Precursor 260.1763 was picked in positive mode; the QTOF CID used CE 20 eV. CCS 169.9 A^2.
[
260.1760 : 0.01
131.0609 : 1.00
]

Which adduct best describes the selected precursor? [M+H]+. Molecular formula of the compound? C15H21N3O. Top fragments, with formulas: 131.0609 C8H7N2+. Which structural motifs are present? alcohol; secondary amine; benzene ring; imidazole. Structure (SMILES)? C1CC(NCc2ccc3[nH]cnc3c2)CCC1CO. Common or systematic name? [(1r,4r)-4-{[(1H-1,3-benzodiazol-5-yl)methyl]amino}cyclohexyl]methanol.
